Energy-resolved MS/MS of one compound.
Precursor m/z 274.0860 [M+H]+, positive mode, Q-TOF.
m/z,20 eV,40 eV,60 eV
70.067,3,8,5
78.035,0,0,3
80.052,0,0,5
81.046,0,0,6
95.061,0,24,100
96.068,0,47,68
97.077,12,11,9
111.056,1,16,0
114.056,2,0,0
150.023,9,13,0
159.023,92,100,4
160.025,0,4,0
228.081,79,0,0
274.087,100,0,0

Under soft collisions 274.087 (C10H16N3O4S+) leads; under hard collisions 95.061 (C5H7N2+) leads.
- What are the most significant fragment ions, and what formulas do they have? 228.081 C9H14N3O2S+; 159.023 C5H7N2O2S+; 150.023 C4H8NO3S+; 97.077 C5H9N2+; 96.068 C5H8N2+; 95.061 C5H7N2+
- Molecular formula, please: C10H15N3O4S
- Which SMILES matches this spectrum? Cc1c(S(=O)(=O)N2CCCC2C(=O)O)cnn1C
- Name: 1-[(1,5-dimethyl-1H-pyrazol-4-yl)sulfonyl]pyrrolidine-2-carboxylic acid
